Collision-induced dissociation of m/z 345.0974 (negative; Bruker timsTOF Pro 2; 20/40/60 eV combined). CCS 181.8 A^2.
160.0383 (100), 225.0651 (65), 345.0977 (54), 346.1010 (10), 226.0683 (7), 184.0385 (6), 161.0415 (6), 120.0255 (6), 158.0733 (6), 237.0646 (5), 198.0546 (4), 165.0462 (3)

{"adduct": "[M-H]-", "formula": "C17H13F3N4O", "smiles": "Cc1c(C(=O)Nc2cccnc2)cnn1-c1cccc(C(F)(F)F)c1"}
